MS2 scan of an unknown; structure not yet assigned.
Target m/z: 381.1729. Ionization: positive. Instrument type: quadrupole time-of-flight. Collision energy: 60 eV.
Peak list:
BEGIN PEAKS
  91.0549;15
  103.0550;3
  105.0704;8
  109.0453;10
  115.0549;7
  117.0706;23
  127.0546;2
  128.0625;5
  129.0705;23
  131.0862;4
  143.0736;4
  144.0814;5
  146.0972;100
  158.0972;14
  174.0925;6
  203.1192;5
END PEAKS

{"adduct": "[M+H]+", "formula": "C21H21FN4O2", "smiles": "NC(=O)C1(c2ccccc2)CCN(Cc2nc(Cc3ccc(F)cc3)no2)C1", "name": "1-({3-[(4-fluorophenyl)methyl]-1,2,4-oxadiazol-5-yl}methyl)-3-phenylpyrrolidine-3-carboxamide"}
